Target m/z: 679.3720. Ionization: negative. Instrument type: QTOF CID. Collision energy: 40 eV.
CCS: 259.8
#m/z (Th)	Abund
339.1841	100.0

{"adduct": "[2M-H]-", "formula": "C19H24N4O2", "precursor_ion": "C38H47N8O4-", "rdbe": "10"}
